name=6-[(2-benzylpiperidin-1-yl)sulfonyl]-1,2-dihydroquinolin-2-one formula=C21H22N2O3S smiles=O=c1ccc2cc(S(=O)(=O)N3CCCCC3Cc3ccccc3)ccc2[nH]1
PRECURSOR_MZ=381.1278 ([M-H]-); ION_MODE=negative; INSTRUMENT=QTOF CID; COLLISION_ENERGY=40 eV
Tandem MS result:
# high
143.037
# mid
159.032	207.000	381.128
CCS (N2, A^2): 192.4
